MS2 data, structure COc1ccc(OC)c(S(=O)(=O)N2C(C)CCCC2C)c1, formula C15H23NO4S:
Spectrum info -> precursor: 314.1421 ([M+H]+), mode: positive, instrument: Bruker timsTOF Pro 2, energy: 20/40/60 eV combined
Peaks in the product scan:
strong [30-100%] at m/z 77.039 / 98.097 / 107.049 / 109.065 / 137.060 / 201.022 / 218.049 / 314.142.
medium [5-30%] at m/z 92.026 / 94.041 / 97.101 / 112.112.
